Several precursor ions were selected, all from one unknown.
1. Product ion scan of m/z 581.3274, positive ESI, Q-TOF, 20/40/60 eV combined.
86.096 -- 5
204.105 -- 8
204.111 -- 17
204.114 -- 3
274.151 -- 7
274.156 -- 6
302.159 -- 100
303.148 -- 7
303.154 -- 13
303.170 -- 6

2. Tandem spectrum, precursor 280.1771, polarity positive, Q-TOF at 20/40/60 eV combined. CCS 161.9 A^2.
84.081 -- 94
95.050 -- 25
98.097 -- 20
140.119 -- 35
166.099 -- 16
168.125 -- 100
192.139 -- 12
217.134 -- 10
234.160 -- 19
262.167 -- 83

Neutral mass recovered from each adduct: 279.1691 from 581.3274 as [2M+Na]+, 279.1698 from 280.1771 as [M+H]+.
Formula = C13H21N5O2
Fragments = from the [M+H]+ precursor, 262.167 C13H20N5O+, 168.125 C7H14N5+, 98.097 C6H12N+, 95.050 C6H7O+, 84.081 C5H10N+
Smiles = O=C(CC1(O)CCC1)N1CCCCC1Cc1nn[nH]n1
